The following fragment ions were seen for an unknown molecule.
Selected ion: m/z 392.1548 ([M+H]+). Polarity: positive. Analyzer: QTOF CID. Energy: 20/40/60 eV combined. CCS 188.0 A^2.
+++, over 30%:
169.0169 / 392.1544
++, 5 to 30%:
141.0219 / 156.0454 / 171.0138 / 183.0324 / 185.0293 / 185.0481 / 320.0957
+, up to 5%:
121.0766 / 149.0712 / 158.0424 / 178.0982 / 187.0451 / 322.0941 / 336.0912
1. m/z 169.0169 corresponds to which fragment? C7H6ClN2O+
2. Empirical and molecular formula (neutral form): C20H23ClFN3O2
3. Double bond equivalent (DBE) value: 10
4. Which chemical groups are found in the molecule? amide; benzene ring; pyridine; morpholine; aryl fluoride; aryl chloride
5. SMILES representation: CN(C)c1ncc(C(=O)N2CC(c3cccc(F)c3)OCC2(C)C)cc1Cl
